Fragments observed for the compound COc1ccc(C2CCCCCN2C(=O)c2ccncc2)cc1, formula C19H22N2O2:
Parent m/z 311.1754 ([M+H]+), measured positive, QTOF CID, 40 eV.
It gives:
strong (>30%): 204.1388 80.0494
medium (5-30%): 123.0558 121.0652 106.0292 96.0811 79.0415 78.0336
weak (<5%): 189.1147 147.0789 135.0550 133.0655 108.0680 106.0657 91.0544
CCS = 178.3
